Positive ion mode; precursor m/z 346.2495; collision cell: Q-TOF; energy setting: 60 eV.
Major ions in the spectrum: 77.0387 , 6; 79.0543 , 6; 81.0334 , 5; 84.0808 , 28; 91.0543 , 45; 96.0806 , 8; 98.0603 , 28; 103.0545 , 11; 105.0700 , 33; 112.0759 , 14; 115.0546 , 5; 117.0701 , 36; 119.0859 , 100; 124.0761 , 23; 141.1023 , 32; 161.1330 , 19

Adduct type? [M+H]+
Chemical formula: C20H31N3O2
Structure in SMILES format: N1(CC(=O)NC(C)c2ccc(CC(C)C)cc2)CCCC(C(N)=O)C1
